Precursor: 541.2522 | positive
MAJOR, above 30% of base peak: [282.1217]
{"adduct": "[2M+Na]+", "neutral_mass": "259.1321", "formula": "C14H17N3O2", "instrument": "Bruker timsTOF Pro 2", "collision_energy": "20/40/60 eV combined", "ccs": "223.1"}
